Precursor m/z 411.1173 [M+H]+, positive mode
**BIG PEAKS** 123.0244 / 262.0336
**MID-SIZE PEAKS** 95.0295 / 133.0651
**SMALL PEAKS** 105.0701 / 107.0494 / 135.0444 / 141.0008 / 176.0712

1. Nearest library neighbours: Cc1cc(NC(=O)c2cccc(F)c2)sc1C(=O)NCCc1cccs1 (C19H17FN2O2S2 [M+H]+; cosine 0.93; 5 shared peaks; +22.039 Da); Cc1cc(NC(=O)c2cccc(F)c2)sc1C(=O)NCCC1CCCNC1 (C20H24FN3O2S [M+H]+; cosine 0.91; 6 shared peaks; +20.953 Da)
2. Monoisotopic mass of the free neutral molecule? 410.1100
3. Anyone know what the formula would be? C22H19FN2O3S
4. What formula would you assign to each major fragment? 262.0336 C13H9FNO2S+, 133.0651 C9H9O+, 123.0244 C7H4FO+
5. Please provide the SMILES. Cc1cc(NC(=O)c2cccc(F)c2)sc1C(=O)N1CCOc2ccccc2C1
6. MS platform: Bruker timsTOF Pro 2
7. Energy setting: 40 eV
8. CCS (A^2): 200.6
